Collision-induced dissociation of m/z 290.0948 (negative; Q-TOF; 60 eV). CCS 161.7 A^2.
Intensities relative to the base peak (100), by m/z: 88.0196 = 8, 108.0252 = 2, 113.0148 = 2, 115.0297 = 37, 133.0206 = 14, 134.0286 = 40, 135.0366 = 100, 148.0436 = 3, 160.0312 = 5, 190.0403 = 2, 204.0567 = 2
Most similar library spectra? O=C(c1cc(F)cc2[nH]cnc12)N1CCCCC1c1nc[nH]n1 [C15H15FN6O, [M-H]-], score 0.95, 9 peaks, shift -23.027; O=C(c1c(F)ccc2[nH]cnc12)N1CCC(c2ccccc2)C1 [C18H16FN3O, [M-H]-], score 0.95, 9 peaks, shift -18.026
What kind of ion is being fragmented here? [M-H]-
Neutral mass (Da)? 291.1019
Formula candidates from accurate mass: C14H14FN3O3 (+0.5 ppm), C9H18ClN7S (-4.2 ppm), C9H14F5N3O2 (+5.0 ppm), C14H17ClF3N (+6.6 ppm), C8H16F3N3O5 (-7.3 ppm); 37 CHNOPSFCl formulas within 10 ppm
Molecular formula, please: C14H14FN3O3
Structure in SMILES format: O=C(O)C1CCCN(C(=O)c2cc(F)cc3[nH]cnc23)C1
Name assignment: 1-(6-fluoro-1H-1,3-benzodiazole-4-carbonyl)piperidine-3-carboxylic acid
